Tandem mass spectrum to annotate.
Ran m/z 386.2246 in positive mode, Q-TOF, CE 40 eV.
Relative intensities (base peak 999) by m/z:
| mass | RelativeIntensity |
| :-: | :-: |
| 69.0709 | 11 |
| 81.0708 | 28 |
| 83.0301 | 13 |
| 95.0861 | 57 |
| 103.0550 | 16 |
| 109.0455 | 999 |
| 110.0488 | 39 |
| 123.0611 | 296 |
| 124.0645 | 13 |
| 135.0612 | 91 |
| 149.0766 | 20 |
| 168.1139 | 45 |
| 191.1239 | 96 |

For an [M+H]+ ion, the uncharged species has mass 386.2246 - 1.0073 = 385.2173 Da.
Entry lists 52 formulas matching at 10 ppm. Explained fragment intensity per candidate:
C19H29F2N3O3 -1.0 ppm, 96%
C22H28FN3O2 +2.0 ppm, 96%
C17H29ClFN7 +4.2 ppm, 94%
C19H32FN3O2S -6.8 ppm, 96%
Candidates C22H28FN3O2 and C19H29F2N3O3 share identical fragment coverage; final call C22H28FN3O2 (+2.0 ppm, RDBE 10).
Fragment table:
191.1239 C13H16F+, loss of C9H13N3O2
135.0612 C9H8F+, loss of C13H21N3O2
123.0611 C8H8F+, loss of C14H21N3O2
109.0455 C7H6F+, loss of C15H23N3O2; fluorobenzyl
95.0861 C7H11+, loss of C15H18FN3O2
Bond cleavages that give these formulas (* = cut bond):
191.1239 *C1(Cc2cccc(F)c2)CCCCC1
109.0455 *Cc1cccc(F)c1
95.0861 *CC1(*)CCCCC1
It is 4-{1-[(3-fluorophenyl)methyl]cyclohexanecarbonyl}-2-[(1H-pyrazol-1-yl)methyl]morpholine, C22H28FN3O2; SMILES string O=C(N1CCOC(Cn2cccn2)C1)C1(Cc2cccc(F)c2)CCCCC1.
